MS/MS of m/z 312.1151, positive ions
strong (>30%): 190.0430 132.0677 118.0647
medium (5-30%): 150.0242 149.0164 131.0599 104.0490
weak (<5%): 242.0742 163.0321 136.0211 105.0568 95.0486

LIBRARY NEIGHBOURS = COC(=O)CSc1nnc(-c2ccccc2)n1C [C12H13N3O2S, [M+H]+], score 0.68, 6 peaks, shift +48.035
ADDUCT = [M+H-H2O]+
NEUTRAL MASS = 329.1198
CANDIDATE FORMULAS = C10H16FN9OS (+0.4 ppm), C17H16FN3O3 (+2.5 ppm), C16H21ClFNO3 (-3.1 ppm), C17H19N3O2S (-4.3 ppm), C9H20FN5O5S (+4.5 ppm); 27 CHNOPSFCl formulas within 5 ppm
FORMULA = C17H19N3O2S
FRAGMENTS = 190.0430 C9H8N3S+; 149.0164 C7H5N2S+; 132.0677 C8H8N2+; 131.0599 C8H7N2+; 118.0647 C8H8N+
RDBE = 10
SMILES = Cc1ccc(C)c(OCC(=O)NNC(=S)Nc2ccccc2)c1
INSTRUMENT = Orbitrap ID-X
COLLISION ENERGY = NCE 60%
